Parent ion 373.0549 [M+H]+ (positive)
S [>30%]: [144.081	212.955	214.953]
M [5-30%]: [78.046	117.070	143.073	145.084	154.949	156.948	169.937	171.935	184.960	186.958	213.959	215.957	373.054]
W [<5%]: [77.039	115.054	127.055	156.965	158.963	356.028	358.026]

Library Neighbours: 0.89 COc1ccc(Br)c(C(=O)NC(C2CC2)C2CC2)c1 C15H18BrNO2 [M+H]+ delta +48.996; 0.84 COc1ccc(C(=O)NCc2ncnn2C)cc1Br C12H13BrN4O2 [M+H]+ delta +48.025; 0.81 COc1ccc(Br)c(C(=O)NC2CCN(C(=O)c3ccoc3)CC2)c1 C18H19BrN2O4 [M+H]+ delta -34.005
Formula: C18H17BrN2O2
Fragments: 212.955 C8H6BrO2+; 144.081 C10H10N+; 78.046 C6H6+
Diagnostic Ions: 77.039 = phenyl
Smiles: COc1ccc(C(=O)NCCc2c[nH]c3ccccc23)cc1Br
Name: 3-bromo-N-[2-(1H-indol-3-yl)ethyl]-4-methoxybenzamide
Instrument: Bruker timsTOF Pro 2
Collision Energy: stepped 20/40/60 eV
Ccs: 177.4
